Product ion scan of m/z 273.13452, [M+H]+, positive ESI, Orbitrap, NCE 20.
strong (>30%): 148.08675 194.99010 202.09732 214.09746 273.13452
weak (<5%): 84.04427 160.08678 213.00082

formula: C14H16N4O2
smiles: CCc1cccnc1-c1noc(C2CN(C(C)=O)C2)n1
